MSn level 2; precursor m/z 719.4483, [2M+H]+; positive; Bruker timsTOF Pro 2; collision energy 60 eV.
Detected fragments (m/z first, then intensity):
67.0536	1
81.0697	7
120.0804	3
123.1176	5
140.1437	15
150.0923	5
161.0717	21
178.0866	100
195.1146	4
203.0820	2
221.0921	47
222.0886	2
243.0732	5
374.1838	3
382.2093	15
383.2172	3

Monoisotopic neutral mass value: 359.2209
From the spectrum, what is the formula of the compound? C20H29N3O3
Translate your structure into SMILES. COCC(=O)Nc1cccc(CNC(=O)N2CC3CCCCCCC32)c1
